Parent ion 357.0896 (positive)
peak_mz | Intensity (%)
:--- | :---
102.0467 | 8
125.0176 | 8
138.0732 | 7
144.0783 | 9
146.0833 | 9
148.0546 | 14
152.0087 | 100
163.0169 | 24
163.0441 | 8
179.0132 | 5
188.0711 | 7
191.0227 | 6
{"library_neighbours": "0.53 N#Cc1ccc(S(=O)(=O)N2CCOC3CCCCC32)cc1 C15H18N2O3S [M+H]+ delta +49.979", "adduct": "[M+H]+", "formula": "C13H16F4N2O3S", "smiles": "CCCCN(CC(N)=O)S(=O)(=O)c1ccc(F)c(C(F)(F)F)c1", "instrument": "Bruker timsTOF Pro 2", "collision_energy": "60 eV", "ccs": "183.0"}
